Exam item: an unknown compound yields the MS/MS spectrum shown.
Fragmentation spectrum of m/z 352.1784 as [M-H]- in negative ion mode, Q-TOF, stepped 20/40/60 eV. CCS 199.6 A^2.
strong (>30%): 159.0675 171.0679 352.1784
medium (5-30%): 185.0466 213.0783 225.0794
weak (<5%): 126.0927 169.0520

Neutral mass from [M-H]-: 352.1784 + 1.0073 = 353.1857 Da.
Elemental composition C19H23N5O2 (+1.4 ppm, RDBE 11), picked from 35 formulas within 10 ppm.
Here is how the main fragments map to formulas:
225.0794 C12H9N4O-, loss of C7H13NO
213.0783 C11H9N4O-, loss of C8H13NO
185.0466 C9H5N4O-, loss of C10H17NO
171.0679 C9H7N4-, loss of C10H15NO2
169.0520 C9H5N4-, loss of C10H17NO2
159.0675 C8H7N4-, loss of C11H15NO2
126.0927 C7H12NO-, loss of C12H10N4O
Fragment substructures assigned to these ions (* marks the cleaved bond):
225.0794 *CC(C*)C(=O)Nc1cc(-c2ccncc2)n[nH]1
185.0466 *C(=O)Nc1cc(-c2ccncc2)n[nH]1
159.0675 *Nc1cc(-c2ccncc2)n[nH]1
126.0927 *N(*)C(=O)C1CCCCC1
Spectrum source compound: O=C(Nc1cc(-c2ccncc2)n[nH]1)C1CN(C(=O)C2CCCCC2)C1, C19H23N5O2.
